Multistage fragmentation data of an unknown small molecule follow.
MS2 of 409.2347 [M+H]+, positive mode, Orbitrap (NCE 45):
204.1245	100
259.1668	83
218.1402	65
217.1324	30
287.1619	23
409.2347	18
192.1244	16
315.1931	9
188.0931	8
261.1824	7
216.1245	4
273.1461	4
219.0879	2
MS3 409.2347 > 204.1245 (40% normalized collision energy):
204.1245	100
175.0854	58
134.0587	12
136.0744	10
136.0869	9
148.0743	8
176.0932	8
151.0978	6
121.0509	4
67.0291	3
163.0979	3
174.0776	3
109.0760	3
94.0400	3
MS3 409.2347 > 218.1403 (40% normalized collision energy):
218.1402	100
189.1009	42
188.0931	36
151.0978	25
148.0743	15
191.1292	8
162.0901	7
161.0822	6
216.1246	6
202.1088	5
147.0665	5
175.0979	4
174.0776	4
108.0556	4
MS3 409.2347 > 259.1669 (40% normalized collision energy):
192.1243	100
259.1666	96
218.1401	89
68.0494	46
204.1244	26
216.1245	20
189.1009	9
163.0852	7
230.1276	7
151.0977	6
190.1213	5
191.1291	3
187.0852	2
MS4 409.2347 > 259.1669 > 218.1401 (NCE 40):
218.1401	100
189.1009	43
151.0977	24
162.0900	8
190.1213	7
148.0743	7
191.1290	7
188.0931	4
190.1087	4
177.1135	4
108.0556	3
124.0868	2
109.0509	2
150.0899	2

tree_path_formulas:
C22H29N6O2+ -(C12H15NO2)-> C10H14N5+
C22H29N6O2+ -(C11H13NO2)-> C11H16N5+
C22H29N6O2+ -(C9H10O2)-> C13H19N6+ -(C2H3N)-> C11H16N5+
Empirical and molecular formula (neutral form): C22H28N6O2. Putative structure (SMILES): CCCc1cc(N2CCN(C(=O)C(C)Oc3ccccc3)CC2)nc2nnc(C)n12. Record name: 1-(4-{3-METHYL-5-PROPYL-[1,2,4]TRIAZOLO[4,3-A]PYRIMIDIN-7-YL}PIPERAZIN-1-YL)-2-PHENOXYPROPAN-1-ONE.
